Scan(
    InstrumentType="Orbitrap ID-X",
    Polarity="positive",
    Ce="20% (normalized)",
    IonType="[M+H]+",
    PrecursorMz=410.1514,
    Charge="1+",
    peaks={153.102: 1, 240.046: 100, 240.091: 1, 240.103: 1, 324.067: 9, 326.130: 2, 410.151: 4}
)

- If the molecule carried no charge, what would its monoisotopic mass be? 409.1438
- Identify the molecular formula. C22H20FN3O4
- What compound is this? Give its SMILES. O=C(c1ccc(-c2nc3ccc(F)cc3o2)cc1)N1CCN(C(=O)C2(O)CC2)CC1
